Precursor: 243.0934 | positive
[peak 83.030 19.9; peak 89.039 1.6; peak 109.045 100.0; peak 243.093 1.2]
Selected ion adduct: [M+H]+
So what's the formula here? C14H11FN2O
MS2 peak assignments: 109.045 C7H6F+
Do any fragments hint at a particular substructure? 109.045 = fluorobenzyl
Give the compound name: 1-[(3-fluorophenyl)methyl]-4-methyl-2-oxo-1,2-dihydropyridine-3-carbonitrile
Proposed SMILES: Cc1ccn(Cc2cccc(F)c2)c(=O)c1C#N
Which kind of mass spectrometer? Bruker timsTOF Pro 2
Which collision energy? 20/40/60 eV combined
Collision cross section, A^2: 153.9
